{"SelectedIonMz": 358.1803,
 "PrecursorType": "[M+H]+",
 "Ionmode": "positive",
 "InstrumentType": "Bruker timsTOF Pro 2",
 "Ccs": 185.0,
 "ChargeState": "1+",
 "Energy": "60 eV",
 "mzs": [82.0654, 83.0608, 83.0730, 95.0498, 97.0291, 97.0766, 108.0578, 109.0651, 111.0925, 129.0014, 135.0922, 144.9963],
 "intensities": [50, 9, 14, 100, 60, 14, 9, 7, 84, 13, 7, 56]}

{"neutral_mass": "357.1722", "precursor_ion": "C16H28N3O4S+", "fragments": "144.9963 C5H5O3S+, 111.0925 C6H11N2+, 95.0498 C6H7O+", "formula": "C16H27N3O4S", "rdbe": "5", "groups": "amide; tertiary amine; sulfonamide; furan", "smiles": "CCN(CC)C(=O)CN1CCCN(S(=O)(=O)c2ccc(C)o2)CC1", "name": "N,N-diethyl-2-{4-[(5-methylfuran-2-yl)sulfonyl]-1,4-diazepan-1-yl}acetamide"}
